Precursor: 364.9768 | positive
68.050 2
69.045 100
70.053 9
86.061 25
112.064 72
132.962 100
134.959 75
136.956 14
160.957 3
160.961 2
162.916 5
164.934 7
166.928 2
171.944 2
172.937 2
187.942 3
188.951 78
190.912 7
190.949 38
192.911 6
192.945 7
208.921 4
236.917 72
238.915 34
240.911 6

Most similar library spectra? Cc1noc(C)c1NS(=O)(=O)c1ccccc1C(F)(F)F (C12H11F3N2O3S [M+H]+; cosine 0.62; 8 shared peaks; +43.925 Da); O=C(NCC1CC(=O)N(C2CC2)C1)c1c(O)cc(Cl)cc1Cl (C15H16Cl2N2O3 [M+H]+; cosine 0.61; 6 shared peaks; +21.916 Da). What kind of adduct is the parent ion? [M+H]+. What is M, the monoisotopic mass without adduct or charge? 363.9687. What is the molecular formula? C12H10Cl2N2O5S. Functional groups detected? carboxylic acid, sulfonamide, benzene ring, aryl chloride. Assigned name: 3,4-dichloro-5-[(3,5-dimethyl-1,2-oxazol-4-yl)sulfamoyl]benzoic acid. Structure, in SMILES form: O=S(=O)(Nc1c(C)noc1C)c1cc(C(=O)O)cc(Cl)c1Cl. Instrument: Bruker timsTOF Pro 2. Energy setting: 40 eV. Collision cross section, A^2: 176.5.
